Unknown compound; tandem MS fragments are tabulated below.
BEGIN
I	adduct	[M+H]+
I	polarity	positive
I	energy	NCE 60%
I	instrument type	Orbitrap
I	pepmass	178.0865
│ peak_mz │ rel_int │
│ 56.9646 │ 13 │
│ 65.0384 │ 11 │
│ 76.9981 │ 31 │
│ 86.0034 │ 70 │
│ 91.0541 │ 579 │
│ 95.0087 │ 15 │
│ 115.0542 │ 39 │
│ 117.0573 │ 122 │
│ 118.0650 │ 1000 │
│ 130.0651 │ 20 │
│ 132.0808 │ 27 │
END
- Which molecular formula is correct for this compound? C10H11NO2
- Which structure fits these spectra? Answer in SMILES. c1ccc2c(c1)NCC2CC(=O)O
